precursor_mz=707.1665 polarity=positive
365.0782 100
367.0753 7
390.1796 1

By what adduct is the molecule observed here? [2M+Na]+. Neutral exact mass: 342.0884. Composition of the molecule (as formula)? C17H15ClN4O2. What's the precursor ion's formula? C34H30Cl2N8NaO4+. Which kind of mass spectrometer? Bruker timsTOF Pro 2. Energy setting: 20 eV. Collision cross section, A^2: 262.9.
